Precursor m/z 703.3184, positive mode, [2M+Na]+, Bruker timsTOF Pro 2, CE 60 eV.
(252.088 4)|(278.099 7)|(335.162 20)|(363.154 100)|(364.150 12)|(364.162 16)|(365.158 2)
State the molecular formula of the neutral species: C17H20N6O2. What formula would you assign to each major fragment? 363.154 C17H20N6NaO2+. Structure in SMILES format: Cc1cc(C)nc(-n2nc(C)cc2NC(=O)c2cc(C(C)C)no2)n1.
